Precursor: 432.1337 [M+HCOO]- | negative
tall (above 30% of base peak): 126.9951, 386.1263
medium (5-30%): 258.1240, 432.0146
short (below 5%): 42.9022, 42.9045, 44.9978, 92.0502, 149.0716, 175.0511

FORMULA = C20H22ClN3O3
CLASS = N-phenylureas
GROUPS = amide; urea; benzene ring; piperidine; aryl chloride
SMILES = CNC(=O)c1cccc(NC(=O)N2CCC(Oc3ccccc3Cl)CC2)c1
INSTRUMENT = Orbitrap ID-X
COLLISION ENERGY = stepped or merged NCE 15/20/60
